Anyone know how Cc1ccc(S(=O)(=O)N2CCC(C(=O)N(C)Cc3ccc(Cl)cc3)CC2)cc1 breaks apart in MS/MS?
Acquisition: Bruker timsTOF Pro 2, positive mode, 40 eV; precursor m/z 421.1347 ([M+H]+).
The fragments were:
(125.0158 100)
(155.0169 50)
(184.0435 25)
(91.0544 21)
(82.0654 11)
(238.0896 10)
Ion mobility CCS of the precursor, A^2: 195.7
